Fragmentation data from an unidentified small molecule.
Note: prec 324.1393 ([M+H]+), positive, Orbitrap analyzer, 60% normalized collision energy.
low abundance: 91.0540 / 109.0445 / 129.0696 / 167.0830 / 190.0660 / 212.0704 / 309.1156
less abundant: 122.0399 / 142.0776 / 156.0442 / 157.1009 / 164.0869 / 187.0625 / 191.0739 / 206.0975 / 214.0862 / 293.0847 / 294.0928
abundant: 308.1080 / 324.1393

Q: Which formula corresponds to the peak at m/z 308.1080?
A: C19H15FNO2+
Q: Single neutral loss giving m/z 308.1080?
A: CH4
Q: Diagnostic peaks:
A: 109.0445 = fluorobenzyl
Q: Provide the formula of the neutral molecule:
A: C20H18FNO2
Q: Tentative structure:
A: CC(C)c1cc(O)c(-c2ccccc2)c(=O)n1-c1ccc(F)cc1
